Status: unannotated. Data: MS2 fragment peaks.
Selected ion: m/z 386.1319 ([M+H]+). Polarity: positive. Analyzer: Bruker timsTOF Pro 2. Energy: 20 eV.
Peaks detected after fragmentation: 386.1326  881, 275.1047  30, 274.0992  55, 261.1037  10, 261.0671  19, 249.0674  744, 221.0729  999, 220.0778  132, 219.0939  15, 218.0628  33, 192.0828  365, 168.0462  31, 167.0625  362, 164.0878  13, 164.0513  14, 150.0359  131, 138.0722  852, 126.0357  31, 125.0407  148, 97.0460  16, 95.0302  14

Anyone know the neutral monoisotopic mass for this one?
385.1238
What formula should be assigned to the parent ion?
C20H18F2N3O3+
Fragment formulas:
274.0992 C14H13FN3O2+; 249.0674 C12H10FN2O3+
Assignment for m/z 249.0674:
C12H10FN2O3+
If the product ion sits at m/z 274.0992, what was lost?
C6H5FO
Based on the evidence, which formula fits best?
C20H17F2N3O3
Number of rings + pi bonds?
13
Contained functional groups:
lactam; benzene ring; aryl fluoride
Suggested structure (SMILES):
Cc1cc(N2CC(c3nc(COc4ccc(F)cc4)no3)CC2=O)ccc1F
What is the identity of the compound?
1-(4-fluoro-3-methylphenyl)-4-{3-[(4-fluorophenoxy)methyl]-1,2,4-oxadiazol-5-yl}pyrrolidin-2-one
